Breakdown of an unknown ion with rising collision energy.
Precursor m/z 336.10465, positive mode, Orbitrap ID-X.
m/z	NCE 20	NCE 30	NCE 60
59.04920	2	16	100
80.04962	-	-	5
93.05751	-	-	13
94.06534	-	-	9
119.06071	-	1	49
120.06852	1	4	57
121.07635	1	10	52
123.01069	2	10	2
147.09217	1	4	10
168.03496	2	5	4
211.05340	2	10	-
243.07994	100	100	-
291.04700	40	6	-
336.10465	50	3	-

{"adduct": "[M+H]+", "fragments": "291.04700 C10H15N2O4S2+, 93.05751 C6H7N+, 59.04920 C3H7O+", "formula": "C12H21N3O4S2", "smiles": "CN=S(=O)(c1ccc(NS(=O)(=O)CCOC)cc1)N(C)C", "name": "4-(2-methoxyethanesulfonamido)-N,N,N-trimethylbenzene-1-sulfonoimidamide"}
